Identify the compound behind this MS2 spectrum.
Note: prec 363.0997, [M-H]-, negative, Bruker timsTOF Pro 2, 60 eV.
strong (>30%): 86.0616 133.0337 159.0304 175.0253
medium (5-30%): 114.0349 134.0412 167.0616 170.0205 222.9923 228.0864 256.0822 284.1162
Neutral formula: C15H19F3N2O3S
SMILES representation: C(F)(F)(F)c1cc(S(C)(=O)=O)ccc1NC1CCN(C(=O)CC)C1
